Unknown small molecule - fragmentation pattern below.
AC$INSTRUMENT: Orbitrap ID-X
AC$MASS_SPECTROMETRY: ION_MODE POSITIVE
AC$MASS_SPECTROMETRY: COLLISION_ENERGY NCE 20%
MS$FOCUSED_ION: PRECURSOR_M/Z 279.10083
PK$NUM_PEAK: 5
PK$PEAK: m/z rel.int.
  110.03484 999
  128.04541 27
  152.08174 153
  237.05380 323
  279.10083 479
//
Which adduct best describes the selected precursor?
[M+H]+
Annotated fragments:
237.05380 C10H10ClN4O+, 152.08174 C7H10N3O+, 110.03484 C4H4N3O+
Which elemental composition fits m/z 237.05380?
C10H10ClN4O+
From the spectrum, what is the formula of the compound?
C13H15ClN4O
Hydrogen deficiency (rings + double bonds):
8
Suggested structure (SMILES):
CC(C)n1ncc(C(=O)Nc2ccc(Cl)cc2)c1N
